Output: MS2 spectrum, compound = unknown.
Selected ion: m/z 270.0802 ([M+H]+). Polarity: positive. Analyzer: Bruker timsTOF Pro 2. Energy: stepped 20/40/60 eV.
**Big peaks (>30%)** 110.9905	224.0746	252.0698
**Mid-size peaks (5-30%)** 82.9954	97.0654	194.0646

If [M+H]+ is correct, the neutral compound is 270.0802 - 1.0073 = 269.0729 Da.
Formula: C12H15NO4S, +2.8 ppm, RDBE 6 (one of 22 candidates at 10 ppm).
Fragment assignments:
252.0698 C12H14NO3S+, loss of water (H2O)
224.0746 C11H14NO2S+, loss of formic acid (or H2O + CO) (CH2O2)
194.0646 C10H12NOS+, loss of C2H4O3
110.9905 C5H3OS+, loss of C7H13NO3
97.0654 C6H9O+, loss of C6H7NO3S
82.9954 C4H3S+, loss of C8H13NO4
Here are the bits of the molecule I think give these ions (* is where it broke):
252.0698 *C(=O)C1(CNC(=O)c2ccsc2)CCOCC1
224.0746 *C1(CNC(=O)c2ccsc2)CCOCC1
110.9905 *C(=O)c1ccsc1
97.0654 *CC1(*)CCOCC1
The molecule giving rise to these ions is O=C(NCC1(C(=O)O)CCOCC1)c1ccsc1 (C12H15NO4S).
